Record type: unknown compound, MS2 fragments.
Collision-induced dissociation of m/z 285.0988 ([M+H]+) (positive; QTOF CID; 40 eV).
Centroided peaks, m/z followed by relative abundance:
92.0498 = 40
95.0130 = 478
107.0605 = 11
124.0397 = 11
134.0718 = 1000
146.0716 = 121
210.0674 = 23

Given [M+H]+, one obtains M = 285.0988 - 1.0073 = 284.0915 Da.
10 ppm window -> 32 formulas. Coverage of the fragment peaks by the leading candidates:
C11H13FN4O4 -2.0 ppm, 100%
C14H12N4O3 +2.1 ppm, 100%
C12H17N2O4P -3.8 ppm, 100%
C13H17ClN2O3 -4.4 ppm, 100%
Tie-break: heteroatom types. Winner C14H12N4O3 (+2.1 ppm, RDBE 11); runner-up C11H13FN4O4 needs more element kinds.
Annotated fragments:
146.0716 C8H8N3+, loss of C6H5NO3
134.0718 C7H8N3+, loss of C7H5NO3
95.0130 C5H3O2+, loss of C9H10N4O
Which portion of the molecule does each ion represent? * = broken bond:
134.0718 *Nc1nc2ccccc2[nH]1
95.0130 *C(=O)c1ccoc1
Spectrum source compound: N(CC(=O)Nc1nc2ccccc2[nH]1)C(=O)c1ccoc1, C14H12N4O3.
Remember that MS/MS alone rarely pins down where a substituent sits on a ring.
